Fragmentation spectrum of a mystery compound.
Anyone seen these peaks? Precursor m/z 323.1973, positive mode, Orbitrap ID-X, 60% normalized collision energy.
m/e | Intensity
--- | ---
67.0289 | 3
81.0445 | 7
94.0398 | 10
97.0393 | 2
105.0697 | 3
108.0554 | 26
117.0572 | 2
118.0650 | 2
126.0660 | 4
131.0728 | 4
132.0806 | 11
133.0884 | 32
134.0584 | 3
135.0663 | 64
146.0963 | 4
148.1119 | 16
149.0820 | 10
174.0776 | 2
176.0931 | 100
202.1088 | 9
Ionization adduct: [M+H]+. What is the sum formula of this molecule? C18H22N6. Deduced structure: Cc1cccc(N2CCN(c3nccn4c(C)nnc34)CC2)c1C.
